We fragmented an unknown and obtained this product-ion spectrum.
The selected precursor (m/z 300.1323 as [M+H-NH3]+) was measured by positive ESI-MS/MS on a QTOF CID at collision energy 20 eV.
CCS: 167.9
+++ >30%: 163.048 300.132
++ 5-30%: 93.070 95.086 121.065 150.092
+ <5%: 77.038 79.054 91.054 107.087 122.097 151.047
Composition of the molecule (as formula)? C14H19F3N4O
Enter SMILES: Cn1nc(C(F)(F)F)cc1CNC(=O)C1CC2CC(N)C2C1
Proper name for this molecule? 6-amino-N-{[1-methyl-3-(trifluoromethyl)-1H-pyrazol-5-yl]methyl}bicyclo[3.2.0]heptane-3-carboxamide
